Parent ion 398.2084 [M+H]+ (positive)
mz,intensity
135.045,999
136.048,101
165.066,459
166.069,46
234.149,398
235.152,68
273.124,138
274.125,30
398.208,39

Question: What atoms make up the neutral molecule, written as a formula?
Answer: C22H27N3O4
Question: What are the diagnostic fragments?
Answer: 135.045 = methylenedioxybenzyl or methoxybenzoyl
Question: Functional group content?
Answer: urea, benzene ring, pyridine
Question: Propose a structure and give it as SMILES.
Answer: Cc1ccn(C)c(=O)c1NC(=O)N(Cc1ccc2c(c1)OCO2)C1CCCCC1
Question: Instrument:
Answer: Bruker timsTOF Pro 2
Question: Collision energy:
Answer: 20 eV
Question: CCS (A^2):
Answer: 196.2
